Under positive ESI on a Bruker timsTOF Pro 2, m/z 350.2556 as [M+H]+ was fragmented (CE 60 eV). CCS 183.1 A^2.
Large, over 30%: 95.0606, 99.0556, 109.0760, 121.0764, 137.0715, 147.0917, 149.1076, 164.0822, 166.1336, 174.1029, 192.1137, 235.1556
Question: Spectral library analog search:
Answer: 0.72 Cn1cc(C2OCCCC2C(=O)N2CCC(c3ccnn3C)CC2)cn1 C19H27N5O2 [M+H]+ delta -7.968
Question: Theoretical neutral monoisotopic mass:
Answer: 349.2478
Question: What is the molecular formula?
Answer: C18H31N5O2
Question: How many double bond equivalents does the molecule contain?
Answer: 6
Question: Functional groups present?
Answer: tertiary amine; urea; piperidine; morpholine; imidazole
Question: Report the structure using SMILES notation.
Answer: C1OCCN(CCNC(=O)N2CCC(c3cncn3C)CC2)C1(C)C
Question: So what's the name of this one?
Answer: N-[2-(3,3-dimethylmorpholin-4-yl)ethyl]-4-(1-methyl-1H-imidazol-5-yl)piperidine-1-carboxamide
